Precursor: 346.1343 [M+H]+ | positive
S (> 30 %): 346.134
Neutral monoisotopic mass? 345.1277
Neutral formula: C21H16FN3O
Rings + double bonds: 15
Instrument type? Orbitrap ID-X
Which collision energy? NCE 20%
